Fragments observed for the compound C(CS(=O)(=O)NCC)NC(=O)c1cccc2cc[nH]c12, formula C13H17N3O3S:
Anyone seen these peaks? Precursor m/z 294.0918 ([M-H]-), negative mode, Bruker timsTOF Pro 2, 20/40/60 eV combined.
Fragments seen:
63.963   4 "O2S-" | 93.003   9 "C2H5O2S-" | 108.012   8 "C2H6NO2S-" | 114.035   7 "C8H4N-" | 116.051   7 "C8H6N-" |
134.029   6 "C4H8NO2S-" | 141.046   32 "C9H5N2-" | 159.057   100 "C9H7N2O-" | 201.066   3 | 294.093   12 "C13H16N3O3S-"
